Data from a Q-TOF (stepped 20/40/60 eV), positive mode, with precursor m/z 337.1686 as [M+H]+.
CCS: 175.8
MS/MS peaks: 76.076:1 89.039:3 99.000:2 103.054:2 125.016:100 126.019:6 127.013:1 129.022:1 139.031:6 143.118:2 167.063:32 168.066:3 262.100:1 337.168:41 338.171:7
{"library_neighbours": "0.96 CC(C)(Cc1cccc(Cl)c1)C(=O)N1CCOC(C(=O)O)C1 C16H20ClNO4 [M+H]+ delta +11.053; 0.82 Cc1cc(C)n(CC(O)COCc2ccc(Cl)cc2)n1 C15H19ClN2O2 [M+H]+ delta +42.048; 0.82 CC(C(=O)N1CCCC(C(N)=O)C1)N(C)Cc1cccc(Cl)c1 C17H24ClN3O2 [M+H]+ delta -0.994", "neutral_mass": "336.1605", "candidate_formulas": "C18H25ClN2O2 (+2.6 ppm), C8H23ClF2N8O2 (+3.8 ppm), C12H20N10S (+6.0 ppm); 45 CHNOPSFCl formulas within 10 ppm", "formula": "C18H25ClN2O2", "diagnostic_ions": "125.016 = chlorobenzyl", "groups": "amide, tertiary amine, benzene ring, morpholine, pyrrolidine, aryl chloride", "smiles": "CN1CCOC2CN(C(=O)C(C)(C)Cc3cccc(Cl)c3)CC21"}
